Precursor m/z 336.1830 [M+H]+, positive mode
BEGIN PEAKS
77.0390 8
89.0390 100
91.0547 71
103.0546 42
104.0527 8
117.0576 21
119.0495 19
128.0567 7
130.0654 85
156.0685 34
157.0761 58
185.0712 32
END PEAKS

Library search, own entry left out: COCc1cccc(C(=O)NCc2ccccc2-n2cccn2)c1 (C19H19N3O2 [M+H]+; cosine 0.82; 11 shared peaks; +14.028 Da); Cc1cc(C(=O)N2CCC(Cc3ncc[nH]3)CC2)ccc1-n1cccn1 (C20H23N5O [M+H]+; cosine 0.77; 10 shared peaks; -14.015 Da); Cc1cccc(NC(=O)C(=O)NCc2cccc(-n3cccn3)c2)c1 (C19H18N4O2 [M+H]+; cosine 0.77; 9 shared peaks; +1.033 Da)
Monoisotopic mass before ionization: 335.1746
Top-ranked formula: C19H21N5O
Q: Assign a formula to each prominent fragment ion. 130.0654 C9H8N+, 91.0547 C7H7+, 89.0390 C7H5+
Key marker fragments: 91.0547 = benzyl/tropylium; 77.0390 = phenyl
Which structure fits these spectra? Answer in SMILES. O=C(c1cccc(Cn2ccnc2)c1)N1CCCC(n2cccn2)C1
Which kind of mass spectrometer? Bruker timsTOF Pro 2
CE: 60 eV
